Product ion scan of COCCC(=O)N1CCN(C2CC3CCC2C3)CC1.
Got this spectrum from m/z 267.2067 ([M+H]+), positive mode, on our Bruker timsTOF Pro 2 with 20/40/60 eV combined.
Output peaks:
67.0547,8 87.0921,14 93.0703,4 95.0860,37 130.0866,3 141.1032,5 156.1024,3 173.1293,10 181.1708,10 224.1655,5
235.1813,3 267.2076,100
